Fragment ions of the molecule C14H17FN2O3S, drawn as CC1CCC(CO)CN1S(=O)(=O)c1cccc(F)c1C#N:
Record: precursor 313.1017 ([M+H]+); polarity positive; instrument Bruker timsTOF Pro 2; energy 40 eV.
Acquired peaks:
201.013,1.00
183.987,0.91
114.092,0.89
120.025,0.83
148.031,0.55
95.086,0.39
67.054,0.24
138.035,0.20
